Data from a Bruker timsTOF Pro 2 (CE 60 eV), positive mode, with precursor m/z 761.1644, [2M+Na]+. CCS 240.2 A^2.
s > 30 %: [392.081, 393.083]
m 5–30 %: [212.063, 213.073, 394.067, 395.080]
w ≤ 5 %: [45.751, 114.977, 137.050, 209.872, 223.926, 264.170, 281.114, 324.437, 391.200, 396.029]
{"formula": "C19H16ClN3O3", "groups": "carboxylic acid; tertiary amine; benzene ring; aryl chloride", "smiles": "O=C(O)C1CN(Cc2nc(-c3cccc(Cl)c3)no2)Cc2ccccc21", "name": "2-{[3-(3-chlorophenyl)-1,2,4-oxadiazol-5-yl]methyl}-1,2,3,4-tetrahydroisoquinoline-4-carboxylic acid"}
